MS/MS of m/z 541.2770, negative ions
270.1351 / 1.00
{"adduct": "[2M-H]-", "formula": "C13H21NO5", "fragments": "270.1351 C13H20NO5-", "instrument": "Bruker timsTOF Pro 2", "collision_energy": "20 eV", "ccs": "238.8"}
